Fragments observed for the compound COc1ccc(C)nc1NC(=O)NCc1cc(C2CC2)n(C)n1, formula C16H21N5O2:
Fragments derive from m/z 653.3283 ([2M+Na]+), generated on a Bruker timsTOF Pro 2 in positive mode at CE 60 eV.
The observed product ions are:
mz,intensity,formula
161.0687,100,C7H10N2NaO+
174.1004,21,C8H13N3Na+
200.0805,10,C9H11N3NaO+
